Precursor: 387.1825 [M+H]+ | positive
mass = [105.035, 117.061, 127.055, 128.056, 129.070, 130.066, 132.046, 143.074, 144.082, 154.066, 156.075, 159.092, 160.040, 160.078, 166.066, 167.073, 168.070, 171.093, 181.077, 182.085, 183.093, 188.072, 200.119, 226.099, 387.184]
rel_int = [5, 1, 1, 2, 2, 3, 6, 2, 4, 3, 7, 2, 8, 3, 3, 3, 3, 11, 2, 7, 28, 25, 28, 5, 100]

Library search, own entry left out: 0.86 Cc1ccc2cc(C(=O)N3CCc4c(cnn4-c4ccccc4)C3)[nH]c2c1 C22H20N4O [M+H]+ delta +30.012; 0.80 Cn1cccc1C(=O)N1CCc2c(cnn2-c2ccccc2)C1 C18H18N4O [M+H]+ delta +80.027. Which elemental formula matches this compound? C23H22N4O2. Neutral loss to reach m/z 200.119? C11H9NO2. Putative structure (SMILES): CCOc1ccc2cc(C(=O)N3CCc4c(cnn4-c4ccccc4)C3)[nH]c2c1. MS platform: Bruker timsTOF Pro 2. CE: 20/40/60 eV combined. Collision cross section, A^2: 207.4.
